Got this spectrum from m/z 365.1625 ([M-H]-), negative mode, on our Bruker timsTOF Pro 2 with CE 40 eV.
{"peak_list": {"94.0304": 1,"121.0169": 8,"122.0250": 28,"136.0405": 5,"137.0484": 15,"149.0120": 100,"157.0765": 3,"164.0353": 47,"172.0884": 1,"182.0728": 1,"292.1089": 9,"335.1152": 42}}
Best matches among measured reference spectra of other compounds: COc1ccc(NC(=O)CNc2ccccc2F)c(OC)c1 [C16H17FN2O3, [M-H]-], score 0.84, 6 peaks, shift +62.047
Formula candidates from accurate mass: C20H22N4O3 (+1.6 ppm), C12H23F5N4O3 (+2.0 ppm), C14H24F2N4O5 (-4.6 ppm), C20H25ClF2N2 (+6.4 ppm); 65 CHNOPSFCl formulas within 10 ppm
MolecularFormula: C20H22N4O3
Assigned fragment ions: 335.1152 C18H15N4O3-, 164.0353 C8H6NO3-, 136.0405 C7H6NO2-
Structure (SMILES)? COc1ccc(NC(=O)CNc2cc(-n3cccn3)ccc2C)cc1OC
